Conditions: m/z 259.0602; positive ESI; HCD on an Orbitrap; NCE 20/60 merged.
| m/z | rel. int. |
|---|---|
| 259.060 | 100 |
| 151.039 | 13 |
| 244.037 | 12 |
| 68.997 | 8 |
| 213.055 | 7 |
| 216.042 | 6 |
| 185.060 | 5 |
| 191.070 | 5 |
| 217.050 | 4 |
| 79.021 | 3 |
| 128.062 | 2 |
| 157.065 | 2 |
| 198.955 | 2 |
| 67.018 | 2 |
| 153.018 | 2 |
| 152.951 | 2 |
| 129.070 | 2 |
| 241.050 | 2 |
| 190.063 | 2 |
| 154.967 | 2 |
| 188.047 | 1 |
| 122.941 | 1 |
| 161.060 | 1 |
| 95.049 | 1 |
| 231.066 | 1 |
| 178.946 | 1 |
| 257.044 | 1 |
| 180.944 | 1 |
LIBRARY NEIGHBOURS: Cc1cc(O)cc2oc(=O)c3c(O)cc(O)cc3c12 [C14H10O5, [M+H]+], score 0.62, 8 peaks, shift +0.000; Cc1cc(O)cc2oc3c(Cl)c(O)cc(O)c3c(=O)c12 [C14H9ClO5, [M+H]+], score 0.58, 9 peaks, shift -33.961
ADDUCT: [M+H]+
CANDIDATE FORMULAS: C14H10O5 (+0.4 ppm), C7H10N6O3S (-2.3 ppm), C9H13F3O3S (-3.2 ppm), C11H11FO6 (-4.0 ppm); 17 CHNOPSFCl formulas within 5 ppm
FORMULA: C14H10O5
NEUTRAL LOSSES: CH3 (a methyl radical) to 244.037
DIAGNOSTIC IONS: 153.018 = flavonoid A-ring RDA ion (1,3A+)
CLASS: Organoheterocyclic compounds > Benzopyrans > 1-benzopyrans
NP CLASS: Polyketides / Xanthones / Methyl xanthones
NAME: Norlichexanthone
SMILES: c1(O)cc(O)cc2oc3cc(O)cc(C)c3c(=O)c12
REPORTED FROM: Penicillium griseofulvum, Penicillium concentricum, Penicillium canescens
